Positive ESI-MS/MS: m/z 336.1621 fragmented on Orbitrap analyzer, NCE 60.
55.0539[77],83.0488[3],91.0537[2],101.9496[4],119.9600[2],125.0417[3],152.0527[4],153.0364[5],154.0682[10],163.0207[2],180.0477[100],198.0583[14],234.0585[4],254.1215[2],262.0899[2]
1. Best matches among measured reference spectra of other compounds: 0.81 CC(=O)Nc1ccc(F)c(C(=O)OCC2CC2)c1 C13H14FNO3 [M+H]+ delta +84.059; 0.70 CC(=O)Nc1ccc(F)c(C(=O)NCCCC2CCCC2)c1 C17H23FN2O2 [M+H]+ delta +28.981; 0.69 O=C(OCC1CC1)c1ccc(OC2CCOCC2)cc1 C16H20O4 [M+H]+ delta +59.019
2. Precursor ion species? [M+H]+
3. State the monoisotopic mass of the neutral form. 335.1555
4. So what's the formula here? C18H25NO3S
5. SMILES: CCCCOC(=O)c1c(NC(=O)C2CCC2)sc2c1CCCC2
